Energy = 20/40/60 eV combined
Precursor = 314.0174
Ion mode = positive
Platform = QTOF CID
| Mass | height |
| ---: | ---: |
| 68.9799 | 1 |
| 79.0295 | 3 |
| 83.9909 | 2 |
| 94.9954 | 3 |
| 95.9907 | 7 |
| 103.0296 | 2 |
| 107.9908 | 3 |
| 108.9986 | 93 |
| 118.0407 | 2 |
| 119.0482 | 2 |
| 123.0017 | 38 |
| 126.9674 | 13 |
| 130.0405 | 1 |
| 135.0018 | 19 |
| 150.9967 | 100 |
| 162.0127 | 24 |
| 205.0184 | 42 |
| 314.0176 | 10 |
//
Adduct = [M+H]+
Formula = C13H7N5OS2
Smiles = c1csc(-c2nnc(Sc3ccc4nccnc4n3)o2)c1
